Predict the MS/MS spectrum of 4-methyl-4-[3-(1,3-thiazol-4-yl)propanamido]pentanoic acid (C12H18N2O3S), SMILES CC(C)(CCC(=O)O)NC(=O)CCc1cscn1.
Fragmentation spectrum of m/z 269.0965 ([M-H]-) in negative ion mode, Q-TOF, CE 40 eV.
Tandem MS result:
ions:
  112.022: 100  # C5H6NS-
  97.000: 98  # C4H3NS-
  130.087: 94  # C6H12NO2-
  112.076: 41  # C6H10NO-
  85.012: 36
  96.046: 21  # C5H6NO-
  128.017: 19
  110.007: 12  # C5H4NS-
Ion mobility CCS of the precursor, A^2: 161.0
